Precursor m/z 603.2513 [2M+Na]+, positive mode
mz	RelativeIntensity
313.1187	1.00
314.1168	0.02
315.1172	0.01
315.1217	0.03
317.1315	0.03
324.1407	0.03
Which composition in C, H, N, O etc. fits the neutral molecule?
C12H22N2O4S
double_bond_equivalents:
3
Which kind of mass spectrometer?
Bruker timsTOF Pro 2
Energy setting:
20 eV
Collision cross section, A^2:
237.1
